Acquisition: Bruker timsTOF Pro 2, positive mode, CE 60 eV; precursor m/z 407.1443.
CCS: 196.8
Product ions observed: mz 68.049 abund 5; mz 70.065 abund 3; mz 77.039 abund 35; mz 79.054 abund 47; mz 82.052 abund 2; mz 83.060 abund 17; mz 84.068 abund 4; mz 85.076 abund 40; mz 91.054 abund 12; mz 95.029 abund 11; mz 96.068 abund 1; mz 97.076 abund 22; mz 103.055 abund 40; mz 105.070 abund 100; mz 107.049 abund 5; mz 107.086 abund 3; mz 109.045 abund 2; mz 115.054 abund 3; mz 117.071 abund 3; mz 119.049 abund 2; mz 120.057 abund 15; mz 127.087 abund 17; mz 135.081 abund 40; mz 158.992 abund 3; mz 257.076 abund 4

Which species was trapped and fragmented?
[M+H]+
Determine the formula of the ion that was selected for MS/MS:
C20H24FN2O4S+
The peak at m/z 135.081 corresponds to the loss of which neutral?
C11H13FN2O3S
What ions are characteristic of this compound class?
91.054 = benzyl/tropylium, 77.039 = phenyl
Assigned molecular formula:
C20H23FN2O4S
Annotated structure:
CCc1ccccc1OCC(=O)N1CCN(S(=O)(=O)c2ccc(F)cc2)CC1
